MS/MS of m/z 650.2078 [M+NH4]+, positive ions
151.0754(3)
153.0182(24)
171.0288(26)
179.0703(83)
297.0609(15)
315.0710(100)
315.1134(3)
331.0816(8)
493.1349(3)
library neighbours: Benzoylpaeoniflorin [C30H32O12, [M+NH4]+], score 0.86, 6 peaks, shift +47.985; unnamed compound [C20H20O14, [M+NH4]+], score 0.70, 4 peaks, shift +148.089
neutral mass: 632.1741
formula: C30H32O15
rdbe: 15
class: Prenol lipids
name: galloylpaeoniflorin
smiles: CC12CC3(O)OC(O1)C1(COC(=O)c4ccccc4)C3CC21OC1OC(COC(=O)c2cc(O)c(O)c(O)c2)C(O)C(O)C1O
reported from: Paeonia lactiflora, Paeonia suffruticosa, Paeonia veitchii and 2 more
instrument: Orbitrap ID-X
collision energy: NCE 15
